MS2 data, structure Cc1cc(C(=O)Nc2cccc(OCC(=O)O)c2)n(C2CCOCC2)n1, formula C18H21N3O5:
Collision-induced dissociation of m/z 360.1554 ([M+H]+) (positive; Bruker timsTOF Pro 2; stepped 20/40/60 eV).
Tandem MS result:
Strong | 109.0402 [C5H5N2O+], 276.0992 [C13H14N3O4+]
Medium | 288.0994 [C14H14N3O4+], 360.1560 [C18H22N3O5+]
Weak | 85.0660 [C5H9O+], 95.0612 [C5H7N2+], 122.0597 [C7H8NO+], 230.0953
CCS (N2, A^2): 180.7
